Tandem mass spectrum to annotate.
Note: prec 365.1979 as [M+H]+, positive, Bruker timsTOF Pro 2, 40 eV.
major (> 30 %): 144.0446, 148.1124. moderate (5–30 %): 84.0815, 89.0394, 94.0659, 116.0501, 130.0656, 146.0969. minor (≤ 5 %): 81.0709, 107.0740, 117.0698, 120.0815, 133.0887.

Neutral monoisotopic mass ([M+H]+): 365.1979 - 1.0073 = 364.1906 Da
Elemental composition C21H24N4O2 (+1.9 ppm, RDBE 12), picked from 50 formulas within 10 ppm.
Fragments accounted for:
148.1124 C10H14N+, loss of C11H11N3O2
144.0446 C9H6NO+, loss of C12H19N3O
130.0656 C9H8N+, loss of C12H17N3O2
116.0501 C8H6N+, loss of C13H19N3O2
94.0659 C6H8N+, loss of C15H17N3O2
89.0394 C7H5+, loss of C14H20N4O2
84.0815 C5H10N+, loss of C16H15N3O2; tetrahydropyridinium (piperidine type)
Compound: c1c(C(=O)NCC(=O)N2CCCCC2c2cccn2C)[nH]c2ccccc12; Formula: C21H24N4O2
